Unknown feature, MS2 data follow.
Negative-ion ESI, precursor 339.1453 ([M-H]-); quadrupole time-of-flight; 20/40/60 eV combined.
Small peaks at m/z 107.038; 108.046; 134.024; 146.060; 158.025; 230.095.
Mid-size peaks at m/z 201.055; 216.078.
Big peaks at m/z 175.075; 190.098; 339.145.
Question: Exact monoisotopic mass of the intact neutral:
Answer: 340.1535
Question: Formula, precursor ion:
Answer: C18H19N4O3-
Question: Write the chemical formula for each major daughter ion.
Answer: 216.078 C11H10N3O2-, 190.098 C10H12N3O-, 146.060 C9H8NO-
Question: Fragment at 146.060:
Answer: C9H8NO-
Question: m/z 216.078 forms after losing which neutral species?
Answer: C7H9NO
Question: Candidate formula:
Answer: C18H20N4O3
Question: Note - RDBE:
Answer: 11
Question: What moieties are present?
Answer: amide, methoxy, benzene ring, pyridine, pyrazole
Question: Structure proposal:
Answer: COc1ccccc1NC(=O)Cc1c(C)nc2c(c1C)c(=O)[nH]n2C
